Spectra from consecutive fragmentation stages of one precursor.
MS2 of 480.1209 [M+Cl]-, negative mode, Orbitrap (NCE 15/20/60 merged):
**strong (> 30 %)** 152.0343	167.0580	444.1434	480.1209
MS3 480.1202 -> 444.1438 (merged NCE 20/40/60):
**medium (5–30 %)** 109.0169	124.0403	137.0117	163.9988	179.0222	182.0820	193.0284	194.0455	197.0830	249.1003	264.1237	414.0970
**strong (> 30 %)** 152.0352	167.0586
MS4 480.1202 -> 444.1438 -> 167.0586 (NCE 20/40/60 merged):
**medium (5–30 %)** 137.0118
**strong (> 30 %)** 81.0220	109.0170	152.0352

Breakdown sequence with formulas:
C21H24Cl2N5O4- -(ClH)-> C21H23ClN5O4-
Anyone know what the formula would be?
C21H24ClN5O4
Molecular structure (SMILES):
COc1cc(NC(=O)C2CCCN(c3nnc4ccc(Cl)cn34)C2)cc(OC)c1OC
Name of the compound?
1-{6-CHLORO-[1,2,4]TRIAZOLO[4,3-A]PYRIDIN-3-YL}-N-(3,4,5-TRIMETHOXYPHENYL)PIPERIDINE-3-CARBOXAMIDE
